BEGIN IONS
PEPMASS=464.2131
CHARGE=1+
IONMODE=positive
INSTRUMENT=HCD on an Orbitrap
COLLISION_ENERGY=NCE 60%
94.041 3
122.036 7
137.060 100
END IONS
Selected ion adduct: [M+NH4]+. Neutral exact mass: 446.1788. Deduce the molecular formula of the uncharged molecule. C20H30O11. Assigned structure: CCC(C)(O)C(O)C(=O)OCc1ccc(OC2OC(CO)C(O)C(O)C2O)c(OC)c1.
